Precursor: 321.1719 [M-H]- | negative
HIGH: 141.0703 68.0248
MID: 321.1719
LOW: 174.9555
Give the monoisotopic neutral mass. 322.1794
Deduce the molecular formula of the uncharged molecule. C19H22N4O
Give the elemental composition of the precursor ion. C19H21N4O-
Unsaturation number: 11
Detected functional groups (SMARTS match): amide, benzene ring
SMILES: CC(C)C(Cn1ccnn1)NC(=O)Cc1cccc2ccccc12
Instrument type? Orbitrap ID-X
Collision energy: merged NCE 20/30/60
